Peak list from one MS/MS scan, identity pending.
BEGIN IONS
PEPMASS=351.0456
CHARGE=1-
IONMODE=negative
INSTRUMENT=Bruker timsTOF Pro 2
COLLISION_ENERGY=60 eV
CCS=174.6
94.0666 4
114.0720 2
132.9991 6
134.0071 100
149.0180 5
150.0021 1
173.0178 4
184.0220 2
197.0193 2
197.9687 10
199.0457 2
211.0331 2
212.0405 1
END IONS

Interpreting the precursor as [M-H]- gives M = 351.0456 + 1.0073, i.e. 352.0529 Da.
Entry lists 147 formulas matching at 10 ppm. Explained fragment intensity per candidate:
C15H13FN2O5S -0.1 ppm, 100%
C10H12Cl2F2N8 -0.4 ppm, 100%
C13H15F3N2O2S2 +0.5 ppm, 98%
Candidates C13H15F3N2O2S2 and C10H12Cl2F2N8 share identical fragment coverage; final call C13H15F3N2O2S2 (+0.5 ppm, RDBE 6).
Observed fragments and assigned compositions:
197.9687 C7H4NO2S2-, loss of C6H10F3N
134.0071 C7H4NS-, loss of C6H10F3NO2S
132.9991 C7H3NS-, loss of C6H11F3NO2S
Which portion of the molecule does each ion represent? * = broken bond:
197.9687 *S(=O)(=O)c1cnc2ccsc2c1
134.0071 *c1cnc2ccsc2c1
132.9991 *c1cnc2ccsc2c1
The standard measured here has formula C13H15F3N2O2S2 and structure CCC(CNS(=O)(=O)c1cnc2ccsc2c1)CC(F)(F)F.
